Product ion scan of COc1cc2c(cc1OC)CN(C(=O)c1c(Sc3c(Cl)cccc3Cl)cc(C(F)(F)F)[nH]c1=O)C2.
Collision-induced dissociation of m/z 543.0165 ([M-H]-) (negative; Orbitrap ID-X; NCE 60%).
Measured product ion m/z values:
abundant:
176.934 [C6H3Cl2S-],219.968 [C7HF3NO2S-]
less abundant:
147.033,162.056 [C9H8NO2-],301.966 [C12H4ClF3NOS-]
low abundance:
193.989 [C6H3F3NOS-],329.960
